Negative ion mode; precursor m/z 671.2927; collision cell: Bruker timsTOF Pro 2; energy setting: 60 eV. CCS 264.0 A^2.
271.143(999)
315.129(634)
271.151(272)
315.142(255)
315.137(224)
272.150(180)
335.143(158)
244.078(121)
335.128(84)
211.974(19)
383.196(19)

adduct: [2M-H]-
neutral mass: 336.1485
formula: C17H21FN2O4
smiles: CC(C)C(=O)N1CCC(C(=O)Nc2ccc(C(=O)O)cc2F)CC1
name: 3-fluoro-4-[1-(2-methylpropanoyl)piperidine-4-amido]benzoic acid
